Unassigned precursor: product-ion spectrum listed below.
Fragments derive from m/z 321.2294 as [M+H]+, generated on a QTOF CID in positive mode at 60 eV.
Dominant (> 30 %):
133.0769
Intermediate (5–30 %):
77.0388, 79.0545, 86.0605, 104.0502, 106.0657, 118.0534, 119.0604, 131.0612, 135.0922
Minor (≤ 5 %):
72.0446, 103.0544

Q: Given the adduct [M+H]+, what is the neutral mass? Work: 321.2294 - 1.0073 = 320.2221 Da.
12 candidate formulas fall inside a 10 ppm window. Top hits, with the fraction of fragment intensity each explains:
C17H28N4O2 +2.8 ppm, 100%
C12H26F2N8 -8.5 ppm, 23%
C22H28N2 -9.8 ppm, 94%
The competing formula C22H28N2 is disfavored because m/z 86.0605, explained by C17H28N4O2 as C4H8NO+, is not a subformula ion of it.
Going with C17H28N4O2 here - most fragments fit it, +2.8 ppm off, RDBE 6.
Consistent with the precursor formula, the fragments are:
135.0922 C8H11N2+, loss of C9H18N2O2
133.0769 C8H9N2+, loss of C9H20N2O2
131.0612 C8H7N2+, loss of C9H22N2O2
119.0604 C7H7N2+, loss of C10H22N2O2
118.0534 C7H6N2+, loss of C10H23N2O2
106.0657 C7H8N+, loss of C10H21N3O2
104.0502 C7H6N+, loss of C10H23N3O2
86.0605 C4H8NO+, loss of C13H21N3O
79.0545 C6H7+, loss of C11H22N4O2
Spectrum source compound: CCC(CC)C(=O)NC1CCCc2cn(CC(=O)N(C)C)nc21, C17H28N4O2.
